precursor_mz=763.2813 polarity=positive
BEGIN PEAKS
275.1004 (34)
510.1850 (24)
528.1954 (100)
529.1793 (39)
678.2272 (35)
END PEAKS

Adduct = [M+Na]+
Formula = C37H48N4O8S2
Class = Organic acids and derivatives > Carboxylic acids and derivatives > Amino acids, peptides, and analogues
Smiles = CCCCC1(CCCC)CN(c2ccccc2)c2cc(SC)c(OCC(=O)NC(C(=O)NC(CC)C(=O)O)c3ccc(O)cc3)cc2S(=O)(=O)N1
Name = Odevixibat
Instrument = Orbitrap ID-X
Collision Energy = 45% (normalized)
